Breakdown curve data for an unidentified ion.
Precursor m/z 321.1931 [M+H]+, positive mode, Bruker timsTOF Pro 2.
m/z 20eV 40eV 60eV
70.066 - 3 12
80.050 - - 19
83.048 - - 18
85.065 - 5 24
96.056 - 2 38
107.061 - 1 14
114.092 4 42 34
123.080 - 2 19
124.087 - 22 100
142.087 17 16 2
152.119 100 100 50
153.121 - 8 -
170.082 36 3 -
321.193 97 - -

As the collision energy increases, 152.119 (C8H14N3+) gives way to 124.087 (C6H10N3+) as the dominant ion.
formula: C16H24N4O3
smiles: CCn1nc(NC(=O)CN2CCCCC(O)C2=O)cc1C1CC1
